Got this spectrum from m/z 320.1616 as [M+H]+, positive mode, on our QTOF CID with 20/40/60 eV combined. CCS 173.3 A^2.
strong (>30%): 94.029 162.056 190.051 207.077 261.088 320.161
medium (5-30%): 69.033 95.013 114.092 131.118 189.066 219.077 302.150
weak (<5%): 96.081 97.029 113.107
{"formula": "C16H21N3O4", "smiles": "CCCNC(=O)CCNC(=O)Cc1nc(-c2ccco2)oc1C"}
